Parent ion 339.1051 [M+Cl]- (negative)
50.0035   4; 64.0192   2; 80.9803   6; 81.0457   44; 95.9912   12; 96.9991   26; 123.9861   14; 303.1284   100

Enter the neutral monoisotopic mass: 304.1358
Best-fit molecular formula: C15H20N4OS
Best-matching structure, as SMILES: Cc1nccn1CC1CCN(C(=O)Nc2cccs2)CC1
MS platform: Orbitrap ID-X, MSn scans merged into one pseudo-MS2
Energy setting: NCE 15/20/40/60 merged
